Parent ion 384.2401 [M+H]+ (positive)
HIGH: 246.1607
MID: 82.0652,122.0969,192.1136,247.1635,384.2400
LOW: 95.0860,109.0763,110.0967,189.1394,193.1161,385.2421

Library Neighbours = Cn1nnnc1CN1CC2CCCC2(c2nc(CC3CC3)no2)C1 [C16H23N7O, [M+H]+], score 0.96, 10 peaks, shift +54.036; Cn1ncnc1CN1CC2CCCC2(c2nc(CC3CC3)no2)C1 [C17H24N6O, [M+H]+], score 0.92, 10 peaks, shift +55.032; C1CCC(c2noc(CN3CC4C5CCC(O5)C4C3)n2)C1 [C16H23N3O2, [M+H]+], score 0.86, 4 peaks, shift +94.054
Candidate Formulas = C21H29N5O2 (+1.8 ppm), C17H34FNO7 (+2.3 ppm), C20H33NO6 (+5.3 ppm); 35 CHNOPSFCl formulas within 10 ppm
Formula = C21H29N5O2
Precursor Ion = C21H30N5O2+
Groups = tertiary amine; pyrrolidine
Smiles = C1CCC(c2noc(CN3CC4CCCC4(c4nc(CC5CC5)no4)C3)n2)C1
Instrument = Bruker timsTOF Pro 2
Collision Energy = stepped 20/40/60 eV
Ccs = 197.4
